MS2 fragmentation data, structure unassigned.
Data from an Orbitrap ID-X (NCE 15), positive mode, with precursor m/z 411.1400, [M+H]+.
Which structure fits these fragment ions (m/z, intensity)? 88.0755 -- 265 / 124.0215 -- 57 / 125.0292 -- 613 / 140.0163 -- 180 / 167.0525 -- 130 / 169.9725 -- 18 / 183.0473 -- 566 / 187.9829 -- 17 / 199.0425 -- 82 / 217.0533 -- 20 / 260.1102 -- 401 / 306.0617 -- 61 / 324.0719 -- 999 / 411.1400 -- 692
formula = C19H26N2O4S2
smiles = c1(C)cc(OC)c(S(=O)(=O)NCC(c2cccs2)N2CCOCC2)cc1C
